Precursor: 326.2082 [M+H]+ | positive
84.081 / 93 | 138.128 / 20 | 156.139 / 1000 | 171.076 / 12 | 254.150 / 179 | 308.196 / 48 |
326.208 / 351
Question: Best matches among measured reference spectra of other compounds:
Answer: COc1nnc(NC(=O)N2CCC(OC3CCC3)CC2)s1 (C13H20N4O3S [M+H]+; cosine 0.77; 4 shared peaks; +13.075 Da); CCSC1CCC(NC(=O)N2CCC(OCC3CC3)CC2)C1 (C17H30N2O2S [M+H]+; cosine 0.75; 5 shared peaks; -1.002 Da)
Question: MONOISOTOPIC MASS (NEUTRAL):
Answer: 325.2002
Question: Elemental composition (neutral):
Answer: C16H27N3O4
Question: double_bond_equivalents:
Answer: 5
Question: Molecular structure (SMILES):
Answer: COC1(c2nnc(CN3CC(C)(C)OC(C)(C)C3)o2)CCOC1
Question: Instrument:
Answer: Bruker timsTOF Pro 2
Question: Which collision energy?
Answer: 20 eV
Question: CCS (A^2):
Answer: 184.4
